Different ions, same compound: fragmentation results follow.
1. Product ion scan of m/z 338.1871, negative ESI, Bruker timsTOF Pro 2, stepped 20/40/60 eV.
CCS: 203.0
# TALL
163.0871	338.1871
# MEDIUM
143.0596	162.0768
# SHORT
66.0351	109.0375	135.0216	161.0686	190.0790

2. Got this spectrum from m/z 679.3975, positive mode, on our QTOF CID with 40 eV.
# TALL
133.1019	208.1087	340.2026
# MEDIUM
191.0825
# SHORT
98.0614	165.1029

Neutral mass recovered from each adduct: 339.1944 from 338.1871 as [M-H]-, 339.1951 from 679.3975 as [2M+H]+.
1. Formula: C20H25N3O2
2. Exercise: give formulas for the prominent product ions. from the [M-H]- precursor, 163.0871 C9H11N2O-, 143.0596 C9H7N2-
3. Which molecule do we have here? N-[1-(2,3-dimethylphenyl)ethyl]-5-(pyrrolidine-1-carbonyl)-1H-pyrrole-3-carboxamide
4. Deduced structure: Cc1cccc(C(C)NC(=O)c2c[nH]c(C(=O)N3CCCC3)c2)c1C
